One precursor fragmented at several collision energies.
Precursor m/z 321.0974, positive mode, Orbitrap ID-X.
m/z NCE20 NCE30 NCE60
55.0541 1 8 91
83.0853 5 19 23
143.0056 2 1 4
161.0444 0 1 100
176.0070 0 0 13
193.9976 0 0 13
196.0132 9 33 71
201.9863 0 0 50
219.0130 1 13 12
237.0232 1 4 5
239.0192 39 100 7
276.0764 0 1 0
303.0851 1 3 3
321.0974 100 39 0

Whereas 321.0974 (C14H17ClF3N2O+) is the most intense fragment under gentle conditions, 161.0444 (C7H6F3N+) prevails under harsh ones.
{"adduct": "[M+H]+", "formula": "C14H16ClF3N2O", "smiles": "O=C(Nc1ccc(Cl)c(C(F)(F)F)c1)NC1CCCCC1"}
